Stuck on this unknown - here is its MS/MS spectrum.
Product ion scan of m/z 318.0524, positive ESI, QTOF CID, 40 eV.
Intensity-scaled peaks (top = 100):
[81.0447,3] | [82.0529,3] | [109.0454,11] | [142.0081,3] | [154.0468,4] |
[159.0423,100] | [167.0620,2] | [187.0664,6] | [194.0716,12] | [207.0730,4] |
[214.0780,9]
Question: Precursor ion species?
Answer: [M+H]+
Question: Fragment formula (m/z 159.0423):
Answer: C8H6F3+
Question: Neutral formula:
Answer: C12H10F3N3O2S
Question: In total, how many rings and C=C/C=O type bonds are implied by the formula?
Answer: 8
Question: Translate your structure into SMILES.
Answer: O=S(=O)(Cc1ccccc1C(F)(F)F)Nc1cnccn1
